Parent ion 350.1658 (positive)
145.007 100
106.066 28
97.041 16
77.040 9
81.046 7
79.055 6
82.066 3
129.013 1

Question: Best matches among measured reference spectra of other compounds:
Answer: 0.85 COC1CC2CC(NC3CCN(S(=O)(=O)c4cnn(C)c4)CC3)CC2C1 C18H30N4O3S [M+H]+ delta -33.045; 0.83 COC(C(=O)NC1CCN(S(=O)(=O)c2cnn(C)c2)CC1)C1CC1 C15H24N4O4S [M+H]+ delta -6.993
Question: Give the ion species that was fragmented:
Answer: [M+H]+
Question: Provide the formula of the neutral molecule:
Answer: C16H23N5O2S
Question: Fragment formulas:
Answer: 145.007 C4H5N2O2S+, 106.066 C7H8N+, 77.040 C6H5+
Question: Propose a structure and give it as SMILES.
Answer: Cc1ccc(CNC2CCN(S(=O)(=O)c3cnn(C)c3)CC2)nc1
Question: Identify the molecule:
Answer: 1-[(1-methyl-1H-pyrazol-4-yl)sulfonyl]-N-[(5-methylpyridin-2-yl)methyl]piperidin-4-amine
Question: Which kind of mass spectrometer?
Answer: Bruker timsTOF Pro 2
Question: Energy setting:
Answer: 60 eV
Question: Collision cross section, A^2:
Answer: 180.7
